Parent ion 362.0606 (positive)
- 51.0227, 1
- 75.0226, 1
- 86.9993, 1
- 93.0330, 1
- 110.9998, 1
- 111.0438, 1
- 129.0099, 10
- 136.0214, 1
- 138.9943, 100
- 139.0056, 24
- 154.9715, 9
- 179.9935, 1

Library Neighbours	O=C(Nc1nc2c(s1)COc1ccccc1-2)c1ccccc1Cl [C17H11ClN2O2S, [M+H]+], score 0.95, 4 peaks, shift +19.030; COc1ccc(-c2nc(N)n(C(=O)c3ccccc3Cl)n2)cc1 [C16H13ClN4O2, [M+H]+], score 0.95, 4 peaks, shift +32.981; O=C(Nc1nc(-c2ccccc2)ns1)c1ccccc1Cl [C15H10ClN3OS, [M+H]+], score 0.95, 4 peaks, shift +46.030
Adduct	[M+H]+
Formula	C18H16ClNO3S
Fragments	138.9943 C7H4ClO+; 129.0099 C6H6ClO+
Smiles	O=C(Oc1ccccc1C(=S)N1CCOCC1)c1ccc(Cl)cc1
Instrument	Orbitrap ID-X
Collision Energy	NCE 60
